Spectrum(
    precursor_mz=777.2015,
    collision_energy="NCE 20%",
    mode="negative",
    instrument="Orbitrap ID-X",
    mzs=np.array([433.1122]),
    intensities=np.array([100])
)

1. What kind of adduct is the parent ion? [M+Cl]-
2. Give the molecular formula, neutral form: C33H42O19
3. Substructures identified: phenol; alcohol; glycoside; benzene ring
4. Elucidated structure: CC1OC(OCC2OC(Oc3c(-c4ccc(OCCO)c(OCCO)c4)oc4cc(OCCO)cc(O)c4c3=O)C(O)C(O)C2O)C(O)C(O)C1O
5. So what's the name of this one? Troxerutin
